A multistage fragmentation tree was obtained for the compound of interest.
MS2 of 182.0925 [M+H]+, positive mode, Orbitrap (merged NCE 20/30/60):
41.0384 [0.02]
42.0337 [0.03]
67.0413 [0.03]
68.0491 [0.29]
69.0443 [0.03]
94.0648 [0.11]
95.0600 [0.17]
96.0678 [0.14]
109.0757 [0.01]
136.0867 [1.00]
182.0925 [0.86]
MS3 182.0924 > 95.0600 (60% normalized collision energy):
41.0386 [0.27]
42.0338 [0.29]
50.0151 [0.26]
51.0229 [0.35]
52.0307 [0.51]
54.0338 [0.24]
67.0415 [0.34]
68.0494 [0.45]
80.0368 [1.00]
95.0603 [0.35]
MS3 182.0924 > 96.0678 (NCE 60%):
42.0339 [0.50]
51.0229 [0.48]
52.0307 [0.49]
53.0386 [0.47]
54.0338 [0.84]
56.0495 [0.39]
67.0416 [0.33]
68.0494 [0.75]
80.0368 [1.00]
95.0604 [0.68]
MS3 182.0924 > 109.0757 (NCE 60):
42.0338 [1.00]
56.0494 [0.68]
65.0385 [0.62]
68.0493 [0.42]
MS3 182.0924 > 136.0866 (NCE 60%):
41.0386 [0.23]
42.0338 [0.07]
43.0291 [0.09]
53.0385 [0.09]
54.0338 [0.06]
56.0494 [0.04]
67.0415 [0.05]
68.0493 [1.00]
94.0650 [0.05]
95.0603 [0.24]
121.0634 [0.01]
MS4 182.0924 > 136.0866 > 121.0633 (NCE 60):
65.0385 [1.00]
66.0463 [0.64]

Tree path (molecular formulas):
C8H12N3O2+ -(CH2O2)-> C7H10N3+ -(CH3)-> C6H7N3+
Identify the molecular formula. C8H11N3O2
Molecular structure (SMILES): Cn1nc(C2CC2)nc1CC(=O)O
